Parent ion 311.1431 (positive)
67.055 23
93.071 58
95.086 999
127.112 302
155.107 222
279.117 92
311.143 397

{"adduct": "[M+H]+", "formula": "C15H22N2O3S", "fragments": "279.117 C14H19N2O2S+, 155.107 C9H15O2+, 127.112 C8H15O+, 95.086 C7H11+, 93.071 C7H9+", "neutral_losses": "CH4O (methanol) to 279.117", "rdbe": "6", "smiles": "COCCC1(C(=O)Nc2nc3c(s2)COCC3)CCCC1", "instrument": "Bruker timsTOF Pro 2", "collision_energy": "stepped 20/40/60 eV", "ccs": "172.8"}
